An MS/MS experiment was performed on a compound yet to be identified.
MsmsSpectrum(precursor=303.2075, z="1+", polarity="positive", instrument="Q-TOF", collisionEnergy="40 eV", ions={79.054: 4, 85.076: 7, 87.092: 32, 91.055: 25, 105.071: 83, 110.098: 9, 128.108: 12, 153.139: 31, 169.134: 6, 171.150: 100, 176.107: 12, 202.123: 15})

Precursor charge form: [M+H]+. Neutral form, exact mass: 302.1994. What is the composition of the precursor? C18H27N2O2+. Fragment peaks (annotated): 171.150 C9H19N2O+; 105.071 C8H9+; 87.092 C4H11N2+. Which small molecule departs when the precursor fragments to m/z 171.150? C9H8O. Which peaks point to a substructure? 91.055 = benzyl/tropylium. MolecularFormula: C18H26N2O2. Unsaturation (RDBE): 7. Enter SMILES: O=C(CCc1ccccc1)N1CCN(C2CCCC2O)CC1.
